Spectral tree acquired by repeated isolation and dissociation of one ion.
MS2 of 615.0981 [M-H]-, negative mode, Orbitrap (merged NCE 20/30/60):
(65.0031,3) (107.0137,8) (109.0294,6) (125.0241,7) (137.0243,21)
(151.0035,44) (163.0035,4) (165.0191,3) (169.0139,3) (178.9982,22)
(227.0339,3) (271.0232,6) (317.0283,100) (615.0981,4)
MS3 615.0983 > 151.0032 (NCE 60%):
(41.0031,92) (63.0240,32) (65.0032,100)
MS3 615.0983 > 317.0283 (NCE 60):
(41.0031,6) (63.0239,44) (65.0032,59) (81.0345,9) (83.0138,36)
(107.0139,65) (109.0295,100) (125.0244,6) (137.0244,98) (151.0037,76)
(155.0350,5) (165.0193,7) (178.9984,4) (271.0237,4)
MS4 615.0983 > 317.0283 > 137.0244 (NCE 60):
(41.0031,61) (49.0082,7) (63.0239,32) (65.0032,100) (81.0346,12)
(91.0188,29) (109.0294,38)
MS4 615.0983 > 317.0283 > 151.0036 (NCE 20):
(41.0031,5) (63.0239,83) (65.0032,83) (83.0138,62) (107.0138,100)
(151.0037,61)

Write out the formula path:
C28H23O16- -(C21H20O12)-> C7H3O4-
C28H23O16- -(C13H14O8)-> C15H9O8- -(C8H4O5)-> C7H5O3-
C28H23O16- -(C13H14O8)-> C15H9O8- -(C8H6O4)-> C7H3O4-
1. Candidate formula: C28H24O16
2. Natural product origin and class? Shikimates and Phenylpropanoids; Flavonoids; Flavonols
3. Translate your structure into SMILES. CC1OC(Oc2c(-c3cc(O)c(O)c(O)c3)oc3cc(O)cc(O)c3c2=O)C(OC(=O)c2cc(O)c(O)c(O)c2)C(O)C1O
4. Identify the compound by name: Gallomyricitrin
